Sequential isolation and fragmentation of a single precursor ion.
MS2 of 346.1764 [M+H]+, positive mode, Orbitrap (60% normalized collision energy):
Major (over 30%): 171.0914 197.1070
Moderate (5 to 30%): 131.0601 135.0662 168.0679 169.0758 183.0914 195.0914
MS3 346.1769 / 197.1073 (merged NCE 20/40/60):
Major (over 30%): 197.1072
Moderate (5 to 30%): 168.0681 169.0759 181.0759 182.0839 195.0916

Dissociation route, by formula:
C19H20N7+, minus C6H7N5 gives C13H13N2+
Best-fit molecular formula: C19H19N7. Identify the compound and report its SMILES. n1nc(C)n2ccnc(N3CCC(c4ccc5cccnc5n4)CC3)c12.
